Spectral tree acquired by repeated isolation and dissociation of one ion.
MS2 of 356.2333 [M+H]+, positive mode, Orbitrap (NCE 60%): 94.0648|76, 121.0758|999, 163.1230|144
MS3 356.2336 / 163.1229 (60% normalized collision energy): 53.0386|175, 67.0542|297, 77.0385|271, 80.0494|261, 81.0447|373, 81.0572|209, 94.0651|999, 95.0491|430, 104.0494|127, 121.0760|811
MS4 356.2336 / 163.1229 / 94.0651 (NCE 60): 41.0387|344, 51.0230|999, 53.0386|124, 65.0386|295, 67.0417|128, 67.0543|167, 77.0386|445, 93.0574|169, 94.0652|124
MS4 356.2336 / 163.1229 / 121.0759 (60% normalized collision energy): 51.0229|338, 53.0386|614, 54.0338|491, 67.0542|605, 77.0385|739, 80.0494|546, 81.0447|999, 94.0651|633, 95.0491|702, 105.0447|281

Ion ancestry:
C21H30N3O2+, minus C11H15NO2 gives C10H15N2+, minus C4H7N gives C6H8N+
C21H30N3O2+, minus C11H15NO2 gives C10H15N2+, minus C3H6 gives C7H9N2+
- Candidate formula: C21H29N3O2
- Name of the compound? N-[2-(propan-2-yl)-4,5,6,7-tetrahydro-2H-indazol-7-yl]-2-[3-(propan-2-yloxy)phenyl]acetamide
- Deduced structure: CC(C)Oc1cccc(CC(=O)NC2CCCc3cn(C(C)C)nc32)c1
